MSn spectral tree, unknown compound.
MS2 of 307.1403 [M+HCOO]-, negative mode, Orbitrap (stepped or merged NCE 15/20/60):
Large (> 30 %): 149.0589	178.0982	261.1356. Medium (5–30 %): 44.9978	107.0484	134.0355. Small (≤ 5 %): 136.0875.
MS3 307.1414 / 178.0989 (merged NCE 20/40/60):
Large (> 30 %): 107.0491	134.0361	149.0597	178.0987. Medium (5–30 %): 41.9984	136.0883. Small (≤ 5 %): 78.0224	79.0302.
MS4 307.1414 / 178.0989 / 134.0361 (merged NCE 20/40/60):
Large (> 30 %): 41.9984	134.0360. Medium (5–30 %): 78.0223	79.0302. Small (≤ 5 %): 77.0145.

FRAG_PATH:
C14H19N4O4-, minus C5H7NO3 gives C9H12N3O-, minus C3H8 gives C6H4N3O-
Elemental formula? C13H18N4O2. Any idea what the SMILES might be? CC(=O)N(CC)c1ccc(NC(=O)NC2CC2)cn1.
